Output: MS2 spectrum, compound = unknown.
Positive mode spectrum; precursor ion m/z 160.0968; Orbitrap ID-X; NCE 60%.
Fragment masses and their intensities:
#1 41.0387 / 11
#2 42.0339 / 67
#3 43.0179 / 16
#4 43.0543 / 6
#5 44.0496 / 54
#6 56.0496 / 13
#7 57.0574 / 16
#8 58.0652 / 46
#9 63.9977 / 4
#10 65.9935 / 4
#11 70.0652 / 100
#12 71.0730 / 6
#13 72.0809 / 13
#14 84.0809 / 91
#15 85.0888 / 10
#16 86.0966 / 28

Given [M+H]+, one obtains M = 160.0968 - 1.0073 = 159.0895 Da.
No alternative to C7H13NO3 lies within 5 ppm; its error is -0.1 ppm and RDBE is 2.
Peak-by-peak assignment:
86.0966 C5H12N+, loss of C2H2O3
84.0809 C5H10N+, loss of C2H4O3
70.0652 C4H8N+, loss of C3H6O3
58.0652 C3H8N+, loss of C4H6O3
57.0574 C3H7N+, loss of C4H7O3
56.0496 C3H6N+, loss of C4H8O3
44.0496 C2H6N+, loss of C5H8O3
43.0179 C2H3O+, loss of C5H11NO2
42.0339 C2H4N+, loss of C5H10O3
Portions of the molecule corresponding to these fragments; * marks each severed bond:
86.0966 *CN(C)CC(*)C
84.0809 *CN(C)CC(*)C
70.0652 *C(C)CN(*)C
58.0652 *CN(C)C*
Final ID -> CC1CN(C)CC(C(=O)O)O1 | C7H13NO3
